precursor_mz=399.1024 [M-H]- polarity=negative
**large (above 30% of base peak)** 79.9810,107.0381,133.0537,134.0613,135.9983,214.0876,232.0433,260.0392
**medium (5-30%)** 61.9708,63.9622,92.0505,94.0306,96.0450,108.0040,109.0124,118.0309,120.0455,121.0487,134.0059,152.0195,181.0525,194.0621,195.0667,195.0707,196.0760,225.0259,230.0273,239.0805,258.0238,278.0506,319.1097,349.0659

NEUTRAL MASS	400.1093
FORMULA	C20H20N2O5S
RDBE	12
SMILES	c1(CNC(=O)c2ccc(C)c(S(=O)(=O)Nc3ccccc3OC)c2)ccco1
INSTRUMENT	Bruker timsTOF Pro 2
COLLISION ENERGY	60 eV
CCS	190.7
